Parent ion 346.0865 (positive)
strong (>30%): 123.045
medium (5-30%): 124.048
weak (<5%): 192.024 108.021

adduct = [M+H]+
formula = C16H15N3O4S
smiles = CCc1occc1C(=O)Nc1nc(-c2c[nH]c(C(=O)OC)c2)cs1
instrument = Bruker timsTOF Pro 2
collision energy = 40 eV
ccs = 184.4
